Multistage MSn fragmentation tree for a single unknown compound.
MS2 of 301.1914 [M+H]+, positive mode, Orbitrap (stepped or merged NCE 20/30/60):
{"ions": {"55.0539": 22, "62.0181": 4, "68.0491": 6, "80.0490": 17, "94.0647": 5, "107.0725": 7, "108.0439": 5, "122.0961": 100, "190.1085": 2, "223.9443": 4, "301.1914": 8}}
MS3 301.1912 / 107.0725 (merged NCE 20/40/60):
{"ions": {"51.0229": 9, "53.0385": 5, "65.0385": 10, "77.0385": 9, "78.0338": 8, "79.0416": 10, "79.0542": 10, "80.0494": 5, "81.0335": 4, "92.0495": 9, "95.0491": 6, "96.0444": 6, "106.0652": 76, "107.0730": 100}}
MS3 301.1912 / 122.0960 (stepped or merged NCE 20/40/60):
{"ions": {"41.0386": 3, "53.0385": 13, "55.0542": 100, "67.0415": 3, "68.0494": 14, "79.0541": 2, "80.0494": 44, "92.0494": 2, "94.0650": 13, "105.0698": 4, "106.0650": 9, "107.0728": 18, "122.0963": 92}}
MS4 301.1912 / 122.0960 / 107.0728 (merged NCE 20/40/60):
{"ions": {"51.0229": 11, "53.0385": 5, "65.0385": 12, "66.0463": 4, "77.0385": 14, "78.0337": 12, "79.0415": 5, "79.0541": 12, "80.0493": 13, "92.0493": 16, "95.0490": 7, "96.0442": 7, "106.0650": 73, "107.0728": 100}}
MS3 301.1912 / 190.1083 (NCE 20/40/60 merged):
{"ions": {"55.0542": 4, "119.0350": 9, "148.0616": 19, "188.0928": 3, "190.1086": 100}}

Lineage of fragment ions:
C18H25N2O2+, minus C11H16NO2 gives C7H9N+
C18H25N2O2+, minus C10H13NO2 gives C8H12N+, minus CH3 gives C7H9N+
Elemental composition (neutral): C18H24N2O2
What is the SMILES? CC(C)Oc1ccc(NC(=O)C(C(C)C)n2cccc2)cc1
Known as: N-(4-isopropoxyphenyl)-3-methyl-2-(1H-pyrrol-1-yl)butanamide
